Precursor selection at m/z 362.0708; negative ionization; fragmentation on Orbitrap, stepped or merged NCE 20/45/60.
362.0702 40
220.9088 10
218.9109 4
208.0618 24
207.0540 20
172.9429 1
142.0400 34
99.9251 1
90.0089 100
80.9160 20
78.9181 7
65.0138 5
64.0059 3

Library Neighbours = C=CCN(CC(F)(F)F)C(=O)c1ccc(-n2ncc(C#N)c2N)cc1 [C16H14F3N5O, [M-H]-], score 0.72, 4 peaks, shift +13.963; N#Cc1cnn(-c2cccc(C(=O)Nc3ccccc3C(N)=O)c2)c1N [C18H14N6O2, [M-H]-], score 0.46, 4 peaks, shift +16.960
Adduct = [M-H]-
Neutral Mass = 363.0790
Candidate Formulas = C16H15FN3O4P (-0.9 ppm), C18H13N5O2S (-2.5 ppm), C13H16F2N3O5P (-4.1 ppm); 55 CHNOPSFCl formulas within 5 ppm
Formula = C18H13N5O2S
Precursor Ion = C18H12N5O2S-
Smiles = Cc1ccccc1S(=O)(=O)Nc1nc2nc3ccccc3n2cc1C#N
Name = N-(3-cyanopyrimido[1,2-a]benzimidazol-2-yl)-2-methylbenzenesulfonamide
